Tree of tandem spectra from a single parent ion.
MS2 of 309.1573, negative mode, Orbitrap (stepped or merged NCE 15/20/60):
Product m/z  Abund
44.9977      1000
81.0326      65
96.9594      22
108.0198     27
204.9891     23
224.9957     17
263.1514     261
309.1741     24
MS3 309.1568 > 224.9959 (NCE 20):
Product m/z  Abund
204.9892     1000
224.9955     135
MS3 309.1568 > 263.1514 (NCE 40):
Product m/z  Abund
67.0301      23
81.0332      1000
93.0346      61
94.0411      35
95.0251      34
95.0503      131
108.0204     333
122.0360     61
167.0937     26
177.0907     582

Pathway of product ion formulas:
C14H21N4O4- -(CH2O2)-> C13H19N4O2-
Adduct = [M+HCOO]-
Formula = C13H20N4O2
Smiles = CN(C)C(=O)Cn1cc(NC(=O)C2CC2(C)C)cn1
